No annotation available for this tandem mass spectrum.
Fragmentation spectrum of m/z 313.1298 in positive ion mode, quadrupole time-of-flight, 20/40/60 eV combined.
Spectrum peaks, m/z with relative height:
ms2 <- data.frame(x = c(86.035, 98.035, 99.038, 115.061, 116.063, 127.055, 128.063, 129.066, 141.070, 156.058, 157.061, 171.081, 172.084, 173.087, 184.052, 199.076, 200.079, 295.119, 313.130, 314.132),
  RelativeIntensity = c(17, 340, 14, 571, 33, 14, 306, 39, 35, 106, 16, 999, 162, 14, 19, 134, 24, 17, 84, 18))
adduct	[M+H]+
formula	C16H16N4O3
groups	amide, methoxy, benzene ring
smiles	COc1ccc2cccc(CC(=O)NCc3n[nH]c(=O)[nH]3)c2c1
